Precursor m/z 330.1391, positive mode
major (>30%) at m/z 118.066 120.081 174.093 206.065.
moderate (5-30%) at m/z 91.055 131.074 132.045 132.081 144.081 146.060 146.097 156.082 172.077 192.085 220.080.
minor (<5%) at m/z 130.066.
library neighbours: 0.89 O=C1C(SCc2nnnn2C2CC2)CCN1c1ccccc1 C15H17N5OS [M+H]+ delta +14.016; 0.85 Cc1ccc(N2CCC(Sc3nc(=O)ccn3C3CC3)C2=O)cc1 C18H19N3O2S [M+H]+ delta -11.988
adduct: [M+H]+
formula: C16H19N5OS
fragments: 206.065 C11H12NOS+; 174.093 C11H12NO+; 146.097 C10H12N+; 146.060 C9H8NO+; 132.045 C8H6NO+; 120.081 C8H10N+; 118.066 C8H8N+; 91.055 C7H7+
smiles: Cc1ccc(N2CCC(SCc3nnnn3C3CC3)C2=O)cc1
instrument: Bruker timsTOF Pro 2
collision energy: 40 eV
ccs: 180.2
